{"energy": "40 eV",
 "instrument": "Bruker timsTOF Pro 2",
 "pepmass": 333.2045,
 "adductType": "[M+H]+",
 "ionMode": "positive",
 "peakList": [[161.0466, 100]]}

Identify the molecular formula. C16H24N6O2. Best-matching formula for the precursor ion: C16H25N6O2+. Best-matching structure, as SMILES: O=C(NCC(C)(C)C)C(C)(C)NC(=O)Nc1nc2ccccn2n1.
